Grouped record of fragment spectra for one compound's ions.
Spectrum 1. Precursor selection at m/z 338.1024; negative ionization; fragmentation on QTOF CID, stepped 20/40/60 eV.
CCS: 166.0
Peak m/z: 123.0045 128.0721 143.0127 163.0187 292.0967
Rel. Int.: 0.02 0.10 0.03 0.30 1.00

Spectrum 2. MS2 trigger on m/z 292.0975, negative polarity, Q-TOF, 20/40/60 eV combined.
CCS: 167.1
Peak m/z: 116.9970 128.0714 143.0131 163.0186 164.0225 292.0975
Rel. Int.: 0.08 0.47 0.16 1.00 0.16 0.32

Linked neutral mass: 293.1042 from 338.1024 as [M+HCOO]-; 293.1048 from 292.0975 as [M-H]-
formula: C13H15F4NO2
fragments: from the [M-H]- precursor, 128.0714 C6H10NO2-
smiles: CC(C)C(CO)NC(=O)c1ccc(F)cc1C(F)(F)F
